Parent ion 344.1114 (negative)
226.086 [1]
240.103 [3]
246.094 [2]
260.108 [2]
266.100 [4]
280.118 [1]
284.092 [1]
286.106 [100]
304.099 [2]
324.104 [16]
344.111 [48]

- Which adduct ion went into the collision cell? [M-H]-
- Predicted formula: C16H18F3NO4
- Which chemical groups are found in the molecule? carboxylic acid; amide; benzene ring; trifluoromethyl
- Structure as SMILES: O=C(O)COc1cccc(NC(=O)C2CCCCC2C(F)(F)F)c1
- So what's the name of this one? rac-2-{3-[(1R,2S)-2-(trifluoromethyl)cyclohexaneamido]phenoxy}acetic acid
- Instrument: Bruker timsTOF Pro 2
- CE: 20 eV
- CCS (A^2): 184.6
